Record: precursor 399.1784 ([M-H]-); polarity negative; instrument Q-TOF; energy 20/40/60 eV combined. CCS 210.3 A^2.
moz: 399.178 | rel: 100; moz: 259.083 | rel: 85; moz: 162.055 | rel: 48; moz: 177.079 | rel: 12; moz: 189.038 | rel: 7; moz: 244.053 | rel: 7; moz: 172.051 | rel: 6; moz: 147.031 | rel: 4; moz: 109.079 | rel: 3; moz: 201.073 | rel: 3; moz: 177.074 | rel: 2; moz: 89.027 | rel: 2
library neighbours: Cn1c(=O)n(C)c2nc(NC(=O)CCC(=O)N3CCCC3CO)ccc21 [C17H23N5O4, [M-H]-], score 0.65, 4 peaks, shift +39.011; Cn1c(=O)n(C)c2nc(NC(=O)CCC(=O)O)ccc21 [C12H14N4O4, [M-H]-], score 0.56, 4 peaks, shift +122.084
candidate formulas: C19H24N6O4 (-0.6 ppm), C21H31Cl2FN2 (+2.1 ppm), C11H25FN8O7 (+6.6 ppm), C14H30F2N6OS2 (-8.5 ppm); 102 CHNOPSFCl formulas within 10 ppm
formula: C19H24N6O4
precursor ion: C19H23N6O4-
fragments: 259.083 C12H11N4O3-, 177.079 C8H9N4O-, 162.055 C9H8NO2-
smiles: N12CCN(C(=O)CCC(=O)Nc3ccc4c(n3)n(C)c(=O)n4C)CC1CCC2=O
